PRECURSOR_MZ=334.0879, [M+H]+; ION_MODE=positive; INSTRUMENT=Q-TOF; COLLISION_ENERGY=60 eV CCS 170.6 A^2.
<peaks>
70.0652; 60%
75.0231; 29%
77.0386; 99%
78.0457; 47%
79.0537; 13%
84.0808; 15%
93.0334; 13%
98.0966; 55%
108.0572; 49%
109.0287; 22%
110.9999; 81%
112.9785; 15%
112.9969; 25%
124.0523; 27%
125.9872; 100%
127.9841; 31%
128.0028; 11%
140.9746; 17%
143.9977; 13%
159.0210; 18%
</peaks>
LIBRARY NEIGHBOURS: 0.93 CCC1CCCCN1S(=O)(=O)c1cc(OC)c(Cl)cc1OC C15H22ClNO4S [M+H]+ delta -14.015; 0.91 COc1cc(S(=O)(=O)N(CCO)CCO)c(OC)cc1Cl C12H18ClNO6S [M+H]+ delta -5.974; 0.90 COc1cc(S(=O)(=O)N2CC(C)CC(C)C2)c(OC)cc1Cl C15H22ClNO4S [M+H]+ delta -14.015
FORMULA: C14H20ClNO4S
GROUPS: methoxy; sulfonamide; benzene ring; aryl chloride
SMILES: COc1cc(S(=O)(=O)N2CCCCCC2)c(OC)cc1Cl
